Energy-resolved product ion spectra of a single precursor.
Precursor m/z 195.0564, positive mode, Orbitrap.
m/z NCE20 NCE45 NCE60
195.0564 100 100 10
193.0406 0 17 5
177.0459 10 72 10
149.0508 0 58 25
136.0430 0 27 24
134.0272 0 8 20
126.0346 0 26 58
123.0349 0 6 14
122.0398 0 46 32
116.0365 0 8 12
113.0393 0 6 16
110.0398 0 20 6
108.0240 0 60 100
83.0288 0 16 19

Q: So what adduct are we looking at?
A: [M+H]+
Q: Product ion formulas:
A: 177.0459 C9H6FN2O+; 149.0508 C8H6FN2+; 136.0430 C7H5FN2+; 134.0272 C7H3FN2+; 116.0365 C7H4N2+
Q: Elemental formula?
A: C9H7FN2O2
Q: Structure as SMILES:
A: Cn1ncc2ccc(F)c(C(=O)O)c21
Q: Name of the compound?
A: 6-fluoro-1-methyl-1H-indazole-7-carboxylic acid
